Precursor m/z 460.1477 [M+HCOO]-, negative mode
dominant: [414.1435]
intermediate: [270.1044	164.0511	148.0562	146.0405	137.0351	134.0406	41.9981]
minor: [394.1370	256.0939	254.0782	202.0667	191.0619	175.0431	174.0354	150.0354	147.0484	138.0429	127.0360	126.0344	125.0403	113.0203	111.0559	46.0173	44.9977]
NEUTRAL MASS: 415.1508
FORMULA: C22H20F3N3O2
SMILES: O=C(Cc1c[nH]c2ccc(F)cc12)NC1CCCN(Cc2ccc(F)cc2F)C1=O
INSTRUMENT: Orbitrap ID-X, MSn scans merged into one pseudo-MS2
COLLISION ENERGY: NCE 15/20/40/60 merged
